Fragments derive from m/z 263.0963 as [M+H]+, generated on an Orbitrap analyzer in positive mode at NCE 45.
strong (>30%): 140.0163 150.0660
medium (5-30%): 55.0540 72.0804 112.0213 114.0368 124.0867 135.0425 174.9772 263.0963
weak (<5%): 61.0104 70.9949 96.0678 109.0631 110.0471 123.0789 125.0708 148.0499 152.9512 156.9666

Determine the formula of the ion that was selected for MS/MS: C12H15N4OS+. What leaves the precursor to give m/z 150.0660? C5H7NS. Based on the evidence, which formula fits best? C12H14N4OS. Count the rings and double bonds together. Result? 8. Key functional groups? amide, aniline nitrogen, pyridine, thiazole. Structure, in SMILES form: CNc1ccc(NC(=O)c2sc(C)nc2C)cn1.
